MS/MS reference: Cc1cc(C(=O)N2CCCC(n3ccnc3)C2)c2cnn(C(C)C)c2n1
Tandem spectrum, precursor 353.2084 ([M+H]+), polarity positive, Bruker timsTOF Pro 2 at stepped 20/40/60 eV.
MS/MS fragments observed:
Mass I(rel) assignment
132.0561 42 C7H6N3+
134.0717 27 C7H8N3+
160.0508 8 C8H6N3O+
174.1031 100 C10H12N3+
202.0979 94 C11H12N3O+
243.1245 24 C13H15N4O+
285.1713 57 C16H21N4O+
353.2092 94 C19H25N6O+
CCS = 194.0
